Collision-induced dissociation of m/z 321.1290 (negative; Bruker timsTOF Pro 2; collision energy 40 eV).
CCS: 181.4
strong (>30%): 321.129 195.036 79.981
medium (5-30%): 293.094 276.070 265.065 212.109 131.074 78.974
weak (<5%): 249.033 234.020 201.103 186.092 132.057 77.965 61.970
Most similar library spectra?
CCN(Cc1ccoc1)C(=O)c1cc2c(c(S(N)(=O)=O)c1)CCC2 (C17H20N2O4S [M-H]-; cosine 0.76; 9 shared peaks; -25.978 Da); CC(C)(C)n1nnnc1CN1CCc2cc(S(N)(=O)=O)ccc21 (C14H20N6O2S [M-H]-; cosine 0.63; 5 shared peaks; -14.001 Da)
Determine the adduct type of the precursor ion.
[M-H]-
Possible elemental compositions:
C16H19F5O (+2.1 ppm), C16H22N2O3S (+3.6 ppm), C17H15FN6 (+6.4 ppm), C9H16F6N6 (+6.9 ppm), C13H18N6O4 (-8.3 ppm); 45 CHNOPSFCl formulas within 10 ppm
What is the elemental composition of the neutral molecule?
C16H22N2O3S
Fragment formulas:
276.070 C14H14NO3S-; 195.036 C9H9NO2S-; 79.981 H2NO2S-
Which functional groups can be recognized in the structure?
amide, sulfonamide, benzene ring
Annotation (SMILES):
C=C(C)CN(CC)C(=O)c1cc2c(c(S(N)(=O)=O)c1)CCC2
